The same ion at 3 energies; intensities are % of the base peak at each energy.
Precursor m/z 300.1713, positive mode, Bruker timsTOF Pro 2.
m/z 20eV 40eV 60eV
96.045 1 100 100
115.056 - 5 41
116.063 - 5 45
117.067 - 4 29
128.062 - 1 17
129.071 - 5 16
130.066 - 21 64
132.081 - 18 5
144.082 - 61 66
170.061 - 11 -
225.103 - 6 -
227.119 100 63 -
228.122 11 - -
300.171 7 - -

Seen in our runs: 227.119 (C14H15N2O+) tops the low-energy scan, 96.045 (C5H6NO+) tops the high-energy scan.
1. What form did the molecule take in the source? [M+H]+
2. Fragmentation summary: 227.119 C14H15N2O+, 170.061 C11H8NO+, 144.082 C10H10N+, 132.081 C9H10N+, 130.066 C9H8N+, 129.071 C10H9+, 128.062 C10H8+, 116.063 C9H8+
3. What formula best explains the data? C17H21N3O2
4. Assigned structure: CCNC(=O)C1Cc2ccccc2CN1Cc1cc(C)no1
